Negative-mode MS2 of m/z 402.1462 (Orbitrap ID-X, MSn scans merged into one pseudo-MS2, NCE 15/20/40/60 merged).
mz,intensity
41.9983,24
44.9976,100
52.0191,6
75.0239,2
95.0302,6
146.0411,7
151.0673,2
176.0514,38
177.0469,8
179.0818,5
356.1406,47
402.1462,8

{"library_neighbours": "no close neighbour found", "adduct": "[M+HCOO]-", "candidate_formulas": "C19H20FN3O3 (-2.4 ppm), C10H22F2N7O3P (-2.8 ppm), C12H25F2N5OS2 (+3.2 ppm); 36 CHNOPSFCl formulas within 5 ppm", "formula": "C19H20FN3O3", "fragments": "356.1406 C19H19FN3O3-; 179.0818 C9H11N2O2-; 177.0469 C9H6FN2O-; 176.0514 C10H7FNO-; 146.0411 C9H5FN-; 95.0302 C6H4F-; 52.0191 C3H2N-; 41.9983 CNO-", "smiles": "O=C(NCc1ccccc1OC)NC1CC(=O)N(c2cccc(F)c2)C1"}
